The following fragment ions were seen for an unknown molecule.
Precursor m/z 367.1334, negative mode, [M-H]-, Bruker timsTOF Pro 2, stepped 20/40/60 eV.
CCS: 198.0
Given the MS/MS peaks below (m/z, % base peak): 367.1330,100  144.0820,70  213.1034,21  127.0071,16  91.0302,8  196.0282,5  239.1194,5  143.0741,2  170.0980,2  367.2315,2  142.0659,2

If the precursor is [M-H]-, then M = 367.1334 + 1.0073 = 368.1407 Da.
Elemental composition C20H21ClN4O (+0.8 ppm, RDBE 12), picked from 99 formulas within 10 ppm.
So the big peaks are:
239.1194 C15H15N2O-, loss of C5H5ClN2
213.1034 C13H13N2O-, loss of C7H7ClN2
196.0282 C8H7ClN3O-, loss of C12H13N
144.0820 C10H10N-, loss of C10H10ClN3O
127.0071 C5H4ClN2-, loss of C15H16N2O
91.0302 C5H3N2-, loss of C15H17ClN2O
Candidate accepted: Cc1ccc2[nH]c(C(=O)N3CCN(c4ncccc4Cl)CC3)cc2c1C, C20H21ClN4O.
